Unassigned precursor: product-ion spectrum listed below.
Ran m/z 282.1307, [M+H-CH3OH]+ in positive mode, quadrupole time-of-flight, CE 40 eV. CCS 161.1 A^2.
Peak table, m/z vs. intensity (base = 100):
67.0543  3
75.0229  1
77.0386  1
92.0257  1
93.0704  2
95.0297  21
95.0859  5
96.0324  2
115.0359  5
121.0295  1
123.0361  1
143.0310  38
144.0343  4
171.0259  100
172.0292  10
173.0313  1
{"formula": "C16H21F2NO3", "smiles": "COC1(C)CCCN(C(=O)c2cccc(OC(F)F)c2)CC1", "name": "1-[3-(difluoromethoxy)benzoyl]-4-methoxy-4-methylazepane"}
